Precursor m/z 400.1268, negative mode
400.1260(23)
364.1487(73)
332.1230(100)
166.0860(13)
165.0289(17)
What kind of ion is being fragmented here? [M+Cl]-
Candidate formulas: C15H22F3N3O4 (+3.2 ppm), C17H23N3O6 (-3.5 ppm), C13H19F4N7O (-3.6 ppm), C13H19N9O4 (+3.8 ppm), C11H21F2N9OS (+4.4 ppm); 36 CHNOPSFCl formulas within 5 ppm
Q: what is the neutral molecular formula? C17H23N3O6
Annotate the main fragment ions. 364.1487 C17H22N3O6-; 332.1230 C16H18N3O5-; 166.0860 C9H12NO2-
Neutral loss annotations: ClH (hydrogen chloride) to 364.1487
Report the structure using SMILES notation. COC(=O)C(CC(C)C)NC(=O)CCNC(=O)c1ccc([N+](=O)[O-])cc1
Instrument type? Orbitrap ID-X
CE: NCE 15
